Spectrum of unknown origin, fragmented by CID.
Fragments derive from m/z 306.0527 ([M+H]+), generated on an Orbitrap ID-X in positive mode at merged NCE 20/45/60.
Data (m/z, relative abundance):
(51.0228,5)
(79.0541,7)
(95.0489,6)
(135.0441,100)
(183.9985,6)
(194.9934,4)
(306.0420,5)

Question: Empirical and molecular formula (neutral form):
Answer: C15H12ClNO4
Question: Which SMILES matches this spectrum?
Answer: O=C(O)c1cc(NCc2ccc3c(c2)OCO3)ccc1Cl
